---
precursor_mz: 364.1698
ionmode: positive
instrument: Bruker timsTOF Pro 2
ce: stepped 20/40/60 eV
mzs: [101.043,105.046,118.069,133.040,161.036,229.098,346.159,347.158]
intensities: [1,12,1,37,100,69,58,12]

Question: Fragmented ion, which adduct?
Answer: [M+H]+
Question: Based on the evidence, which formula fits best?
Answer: C18H25N3O3S
Question: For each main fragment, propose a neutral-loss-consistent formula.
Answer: 346.159 C18H24N3O2S+, 229.098 C13H13N2O2+, 161.036 C8H5N2O2+
Question: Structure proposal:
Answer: CSC(CO)C(C)NC(=O)c1ccc2c(c1)[nH]c(=O)n2C1CCCC1
